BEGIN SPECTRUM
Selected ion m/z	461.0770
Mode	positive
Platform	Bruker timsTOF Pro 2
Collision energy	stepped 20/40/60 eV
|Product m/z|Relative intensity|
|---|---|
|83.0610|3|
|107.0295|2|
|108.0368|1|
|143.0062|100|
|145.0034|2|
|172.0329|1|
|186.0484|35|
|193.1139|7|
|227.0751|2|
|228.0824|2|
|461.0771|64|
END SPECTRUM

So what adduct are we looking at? [M+H]+
Composition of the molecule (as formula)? C19H22ClFN2O4S2
Moieties: tertiary amine, sulfonamide, benzene ring, piperazine, aryl fluoride, aryl chloride
Structural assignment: Cc1ccc(S(C)(=O)=O)cc1S(=O)(=O)N1CCN(Cc2c(F)cccc2Cl)CC1
